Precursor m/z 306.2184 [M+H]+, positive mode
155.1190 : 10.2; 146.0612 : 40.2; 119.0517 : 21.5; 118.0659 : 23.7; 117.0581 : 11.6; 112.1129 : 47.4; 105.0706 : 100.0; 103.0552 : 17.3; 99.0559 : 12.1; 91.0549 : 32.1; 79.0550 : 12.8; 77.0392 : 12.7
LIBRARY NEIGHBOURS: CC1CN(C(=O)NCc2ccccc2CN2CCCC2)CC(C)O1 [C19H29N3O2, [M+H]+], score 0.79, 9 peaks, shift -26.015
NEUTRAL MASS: 305.2103
CANDIDATE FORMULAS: C10H27N9S (+0.4 ppm), C17H27N3O2 (+2.6 ppm), C10H24FN9O (+7.7 ppm), C12H25F2N7 (-9.3 ppm); 9 CHNOPSFCl formulas within 10 ppm
FORMULA: C17H27N3O2
PRECURSOR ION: C17H28N3O2+
FRAGMENTS: 146.0612 C9H8NO+; 112.1129 C7H14N+; 105.0706 C8H9+
SMILES: COCc1ccccc1CNC(=O)NCCN1CCCCC1
INSTRUMENT: Bruker timsTOF Pro 2
COLLISION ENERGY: 60 eV
CCS: 173.3
